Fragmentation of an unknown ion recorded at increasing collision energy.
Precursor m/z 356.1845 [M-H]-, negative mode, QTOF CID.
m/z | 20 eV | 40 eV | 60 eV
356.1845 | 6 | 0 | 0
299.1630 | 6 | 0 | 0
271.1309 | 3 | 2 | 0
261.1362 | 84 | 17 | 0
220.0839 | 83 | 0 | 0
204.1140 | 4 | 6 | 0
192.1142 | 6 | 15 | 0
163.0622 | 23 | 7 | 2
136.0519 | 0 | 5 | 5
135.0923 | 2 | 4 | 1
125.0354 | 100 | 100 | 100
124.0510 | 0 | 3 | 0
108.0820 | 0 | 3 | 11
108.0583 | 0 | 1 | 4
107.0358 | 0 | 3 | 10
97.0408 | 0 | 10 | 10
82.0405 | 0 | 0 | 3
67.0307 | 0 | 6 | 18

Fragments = 261.1362 C13H17N4O2-; 220.0839 C9H10N5O2-; 192.1142 C10H14N3O-; 163.0622 C7H7N4O-; 125.0354 C5H5N2O2-; 97.0408 C4H5N2O-; 67.0307 C3H3N2-
Formula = C17H23N7O2
Smiles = c1(C)nnc2n1CC(C(=O)NC)N(C(=O)c1ccnn1C1CCCC1)C2
Name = 7-(1-cyclopentyl-1H-pyrazole-5-carbonyl)-N,3-dimethyl-5H,6H,7H,8H-[1,2,4]triazolo[4,3-a]pyrazine-6-carboxamide
